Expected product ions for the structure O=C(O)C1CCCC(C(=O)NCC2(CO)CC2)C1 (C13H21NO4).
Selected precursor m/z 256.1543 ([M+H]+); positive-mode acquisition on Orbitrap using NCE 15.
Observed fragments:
m/e|I
84.0807|19
102.0913|2
127.0753|2
154.0862|9
155.0702|6
220.1334|20
238.1439|100
256.1543|31
